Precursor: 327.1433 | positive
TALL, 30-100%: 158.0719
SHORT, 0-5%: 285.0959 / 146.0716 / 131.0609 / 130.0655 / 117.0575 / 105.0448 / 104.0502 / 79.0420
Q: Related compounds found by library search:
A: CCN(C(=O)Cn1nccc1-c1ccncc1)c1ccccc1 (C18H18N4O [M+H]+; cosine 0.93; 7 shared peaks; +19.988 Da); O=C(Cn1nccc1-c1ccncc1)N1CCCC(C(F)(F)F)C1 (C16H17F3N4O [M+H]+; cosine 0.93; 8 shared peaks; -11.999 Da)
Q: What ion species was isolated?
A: [M+H]+
Q: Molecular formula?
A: C15H17F3N4O
Q: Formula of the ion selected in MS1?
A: C15H18F3N4O+
Q: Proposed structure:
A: CC(C)N(CC(F)(F)F)C(=O)Cn1nccc1-c1ccncc1
Q: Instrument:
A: Bruker timsTOF Pro 2
Q: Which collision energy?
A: 60 eV
Q: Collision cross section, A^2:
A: 179.7
